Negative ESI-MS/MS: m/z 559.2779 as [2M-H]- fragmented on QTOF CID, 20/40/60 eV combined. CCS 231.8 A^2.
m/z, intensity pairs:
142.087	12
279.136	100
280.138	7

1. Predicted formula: C14H20N2O4
2. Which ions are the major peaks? 279.136 C14H19N2O4-; 142.087 C7H12NO2-
3. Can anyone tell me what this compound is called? 2-{1-[3-(5-methyl-1,2-oxazol-3-yl)propanoyl]piperidin-4-yl}acetic acid
4. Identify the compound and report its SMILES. Cc1cc(CCC(=O)N2CCC(CC(=O)O)CC2)no1
